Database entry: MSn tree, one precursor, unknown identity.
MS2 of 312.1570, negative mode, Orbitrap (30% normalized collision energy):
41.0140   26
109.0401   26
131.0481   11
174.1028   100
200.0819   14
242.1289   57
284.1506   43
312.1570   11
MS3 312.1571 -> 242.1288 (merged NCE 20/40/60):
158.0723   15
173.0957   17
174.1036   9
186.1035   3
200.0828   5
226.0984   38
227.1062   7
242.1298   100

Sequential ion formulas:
C15H18N7O- -(CH2N4)-> C14H16N3O-
Adduct	[M-H]-
Formula	C15H19N7O
Smiles	CC(C)c1nc2ccc(NC(=O)CCCn3cnnn3)cc2[nH]1
